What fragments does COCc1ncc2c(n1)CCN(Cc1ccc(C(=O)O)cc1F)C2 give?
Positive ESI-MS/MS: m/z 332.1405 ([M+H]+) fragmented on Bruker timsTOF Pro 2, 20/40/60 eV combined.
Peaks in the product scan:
92.0501 (14), 119.0609 (51, C7H7N2+), 125.0403 (17, C7H6FO+), 151.0870 (100, C8H11N2O+), 153.0351 (20, C8H6FO2+), 332.1412 (52, C17H19FN3O3+)
